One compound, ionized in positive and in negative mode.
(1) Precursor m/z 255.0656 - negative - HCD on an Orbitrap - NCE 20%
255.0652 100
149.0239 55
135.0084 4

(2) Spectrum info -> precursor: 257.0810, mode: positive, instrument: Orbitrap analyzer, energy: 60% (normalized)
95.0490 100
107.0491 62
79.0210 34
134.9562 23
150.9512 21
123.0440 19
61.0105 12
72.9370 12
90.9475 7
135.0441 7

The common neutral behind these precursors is 256.0729 from 255.0656 as [M-H]-, 256.0737 from 257.0810 as [M+H]+.
{"formula": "C15H12O4", "fragments": "from the [M+H]+ precursor, 135.0441 C8H7O2+, 123.0440 C7H7O2+, 107.0491 C7H7O+, 95.0490 C6H7O+", "class": "Isoflavans", "smiles": "O=C1c2ccc(O)cc2OCC1c1ccc(O)cc1", "name": "dihydrodaidzein"}
